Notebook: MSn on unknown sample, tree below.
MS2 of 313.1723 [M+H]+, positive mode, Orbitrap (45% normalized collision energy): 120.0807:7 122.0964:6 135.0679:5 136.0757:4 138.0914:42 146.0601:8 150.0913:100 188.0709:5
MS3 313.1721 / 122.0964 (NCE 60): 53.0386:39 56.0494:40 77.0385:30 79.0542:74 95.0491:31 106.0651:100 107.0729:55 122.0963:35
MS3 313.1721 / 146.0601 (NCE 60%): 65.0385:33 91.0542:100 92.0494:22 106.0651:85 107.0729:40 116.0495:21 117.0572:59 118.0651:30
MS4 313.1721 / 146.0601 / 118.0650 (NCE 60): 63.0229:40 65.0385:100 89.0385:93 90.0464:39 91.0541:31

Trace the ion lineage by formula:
C16H23F2N2O2+, minus C8H11F2NO2 gives C8H12N+
C16H23F2N2O2+, minus C7H15F2NO gives C9H8NO+, minus CO gives C8H8N+
Molecular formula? C16H22F2N2O2. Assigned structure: COc1nc(C)cc(C)c1CNC(=O)C1CCC(F)(F)CC1.
